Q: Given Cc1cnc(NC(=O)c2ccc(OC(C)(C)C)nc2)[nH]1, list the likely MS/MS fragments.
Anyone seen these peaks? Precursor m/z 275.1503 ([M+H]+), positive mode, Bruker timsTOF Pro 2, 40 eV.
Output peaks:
masses: [94.030, 98.072, 122.025, 173.084, 201.078, 219.088]
heights: [10, 100, 69, 3, 13, 2]
CCS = 174.4
